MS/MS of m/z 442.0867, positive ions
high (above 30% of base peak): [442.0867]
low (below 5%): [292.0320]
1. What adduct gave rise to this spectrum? [M+H]+
2. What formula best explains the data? C20H20BrN5O2
3. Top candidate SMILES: O=C(c1noc2c1CCCC2)N1CCn2c(Cc3cccc(Br)c3)nnc2C1
4. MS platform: Orbitrap ID-X
5. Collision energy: 20% (normalized)
